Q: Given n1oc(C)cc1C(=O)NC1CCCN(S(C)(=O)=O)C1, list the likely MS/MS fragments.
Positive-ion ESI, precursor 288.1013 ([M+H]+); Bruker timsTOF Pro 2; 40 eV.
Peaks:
(162.0589,26)[C6H12NO2S+] (110.0238,16)[C5H4NO2+] (108.0115,16)[C2H6NO2S+] (84.0808,100)[C5H10N+] (83.0728,12)[C5H9N+] (82.0651,7)[C5H8N+] (68.0492,3)[C4H6N+].
CCS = 159.3
